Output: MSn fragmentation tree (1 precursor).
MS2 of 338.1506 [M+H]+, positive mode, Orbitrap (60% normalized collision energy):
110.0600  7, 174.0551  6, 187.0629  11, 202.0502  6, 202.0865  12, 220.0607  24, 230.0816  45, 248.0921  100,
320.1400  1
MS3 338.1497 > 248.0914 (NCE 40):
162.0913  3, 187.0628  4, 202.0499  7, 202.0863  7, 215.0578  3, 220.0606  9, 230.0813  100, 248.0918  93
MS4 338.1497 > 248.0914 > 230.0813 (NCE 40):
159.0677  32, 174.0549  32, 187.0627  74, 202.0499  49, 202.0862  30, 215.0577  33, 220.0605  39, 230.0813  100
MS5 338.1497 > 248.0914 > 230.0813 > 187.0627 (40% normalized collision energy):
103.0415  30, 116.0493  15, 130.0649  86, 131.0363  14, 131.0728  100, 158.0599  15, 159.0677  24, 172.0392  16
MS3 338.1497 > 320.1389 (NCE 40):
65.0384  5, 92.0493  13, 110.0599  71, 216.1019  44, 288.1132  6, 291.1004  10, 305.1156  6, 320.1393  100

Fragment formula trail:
C19H20N3O3+ -(H2O)-> C19H18N3O2+
FORMULA: C19H19N3O3
SMILES: CCn1cc(C(=O)NCc2ccccn2)c(=O)c2cc(OC)ccc21
